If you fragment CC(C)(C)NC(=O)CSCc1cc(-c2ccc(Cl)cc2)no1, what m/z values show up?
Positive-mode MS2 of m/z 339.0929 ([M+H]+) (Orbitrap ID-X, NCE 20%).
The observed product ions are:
Ion m/z = 104.0161,128.0258,132.0111,164.0260,175.0447,193.0291,195.9980,210.0138,223.9931,238.0087,266.0035,283.0303
rel. int. = 5.5,2.3,3.1,4.4,3.0,2.2,3.8,3.1,10.0,30.6,100.0,83.7
